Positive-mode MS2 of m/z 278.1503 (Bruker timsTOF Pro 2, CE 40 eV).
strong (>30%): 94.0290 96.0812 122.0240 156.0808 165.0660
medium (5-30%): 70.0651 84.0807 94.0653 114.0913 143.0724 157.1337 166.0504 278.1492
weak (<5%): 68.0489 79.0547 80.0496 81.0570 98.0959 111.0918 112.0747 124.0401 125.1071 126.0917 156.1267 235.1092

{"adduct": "[M+H]+", "formula": "C14H19N3O3", "smiles": "CN1CCC2OCCN(C(=O)c3cncc(O)c3)C2C1", "name": "5-{6-methyl-octahydro-2H-pyrido[4,3-b][1,4]oxazine-4-carbonyl}pyridin-3-ol"}
